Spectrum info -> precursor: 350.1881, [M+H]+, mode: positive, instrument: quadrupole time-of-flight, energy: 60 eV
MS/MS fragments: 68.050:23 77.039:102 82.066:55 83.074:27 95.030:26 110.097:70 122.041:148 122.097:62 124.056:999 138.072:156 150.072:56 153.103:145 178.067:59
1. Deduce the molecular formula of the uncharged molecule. C18H24FN3O3
2. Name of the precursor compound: ethyl N-{1-[1-(2-fluorophenyl)-2-oxopyrrolidin-3-yl]piperidin-4-yl}carbamate
3. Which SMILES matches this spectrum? CCOC(=O)NC1CCN(C2CCN(c3ccccc3F)C2=O)CC1
